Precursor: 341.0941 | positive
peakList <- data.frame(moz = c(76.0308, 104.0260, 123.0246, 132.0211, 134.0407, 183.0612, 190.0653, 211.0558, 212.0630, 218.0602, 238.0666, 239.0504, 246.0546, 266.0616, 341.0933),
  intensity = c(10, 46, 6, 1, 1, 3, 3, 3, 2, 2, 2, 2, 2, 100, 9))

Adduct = [M+H]+
Formula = C18H13FN2O4
Fragments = 266.0616 C16H9FNO2+; 104.0260 C7H4O+; 76.0308 C6H4+
Rdbe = 13
Smiles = NC(=O)COC(=O)c1ccccc1-c1ncc(-c2ccccc2F)o1
Instrument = Bruker timsTOF Pro 2
Collision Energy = stepped 20/40/60 eV
Ccs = 174.5
